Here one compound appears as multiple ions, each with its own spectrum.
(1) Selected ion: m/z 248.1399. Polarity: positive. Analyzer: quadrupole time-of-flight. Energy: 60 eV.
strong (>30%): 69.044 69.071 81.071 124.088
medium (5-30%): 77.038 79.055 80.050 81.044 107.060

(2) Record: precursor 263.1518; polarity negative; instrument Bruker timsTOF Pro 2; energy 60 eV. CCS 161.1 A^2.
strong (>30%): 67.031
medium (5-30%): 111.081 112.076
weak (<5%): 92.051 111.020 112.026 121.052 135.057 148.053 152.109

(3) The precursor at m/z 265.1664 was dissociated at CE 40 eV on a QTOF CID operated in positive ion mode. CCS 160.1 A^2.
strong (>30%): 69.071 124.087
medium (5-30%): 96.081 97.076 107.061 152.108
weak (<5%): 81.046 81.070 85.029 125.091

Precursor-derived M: 264.1592 from 248.1399 as [M+H-NH3]+, 264.1591 from 263.1518 as [M-H]-, 264.1591 from 265.1664 as [M+H]+.
Formula	C13H20N4O2
Fragments	from the [M+H]+ precursor, 152.108 C9H14NO+; 124.087 C6H10N3+; 107.061 C6H7N2+; 96.081 C6H10N+; 69.071 C5H9+
Name	2-(cyclopentylformamido)-2-methyl-3-(1H-pyrazol-1-yl)propanamide
Smiles	CC(Cn1cccn1)(NC(=O)C1CCCC1)C(N)=O
